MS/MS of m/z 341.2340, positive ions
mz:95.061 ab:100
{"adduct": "[M+H]+", "formula": "C20H28N4O", "name": "1-{4-[(1-methyl-1H-pyrazol-4-yl)methyl]-1,4-diazepan-1-yl}-3-(3-methylphenyl)propan-1-one", "smiles": "c1c(CN2CCCN(C(=O)CCc3cccc(C)c3)CC2)cnn1C", "instrument": "Bruker timsTOF Pro 2", "collision_energy": "40 eV", "ccs": "179.0"}
